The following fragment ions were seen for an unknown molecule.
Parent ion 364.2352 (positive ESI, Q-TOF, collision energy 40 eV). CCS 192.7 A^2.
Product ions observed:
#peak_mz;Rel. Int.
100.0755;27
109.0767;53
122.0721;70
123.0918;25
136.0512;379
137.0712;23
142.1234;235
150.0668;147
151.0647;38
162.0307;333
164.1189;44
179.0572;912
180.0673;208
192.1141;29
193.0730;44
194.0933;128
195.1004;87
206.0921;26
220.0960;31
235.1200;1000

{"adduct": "[M+H]+", "formula": "C18H29N5O3", "smiles": "CCCCn1c(=O)[nH]c(=O)c2c1nc(CN1CCOC(C(C)C)C1)n2C"}
